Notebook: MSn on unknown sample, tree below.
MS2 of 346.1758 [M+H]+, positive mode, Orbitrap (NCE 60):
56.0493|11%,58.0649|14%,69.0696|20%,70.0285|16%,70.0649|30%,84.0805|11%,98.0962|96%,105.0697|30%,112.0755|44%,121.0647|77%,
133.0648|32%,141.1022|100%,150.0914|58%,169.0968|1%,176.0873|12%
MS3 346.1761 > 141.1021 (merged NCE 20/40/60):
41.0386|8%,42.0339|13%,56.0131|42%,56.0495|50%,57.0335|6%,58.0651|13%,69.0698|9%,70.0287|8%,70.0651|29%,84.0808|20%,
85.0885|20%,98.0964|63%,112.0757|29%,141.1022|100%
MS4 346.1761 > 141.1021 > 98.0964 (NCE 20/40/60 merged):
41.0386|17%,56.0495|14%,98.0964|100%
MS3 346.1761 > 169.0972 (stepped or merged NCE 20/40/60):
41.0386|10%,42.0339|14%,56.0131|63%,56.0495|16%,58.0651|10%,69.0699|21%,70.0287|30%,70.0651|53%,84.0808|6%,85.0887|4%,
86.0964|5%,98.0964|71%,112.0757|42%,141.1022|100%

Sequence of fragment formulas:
C18H24N3O4+ -(C11H11NO3)-> C7H13N2O+ -(CHNO)-> C6H12N+
C18H24N3O4+ -(C10H11NO2)-> C8H13N2O2+
- Molecular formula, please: C18H23N3O4
- SMILES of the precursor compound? CCC1(CC)NC(=O)N(CC(=O)N2CCc3ccc(O)cc3C2)C1=O
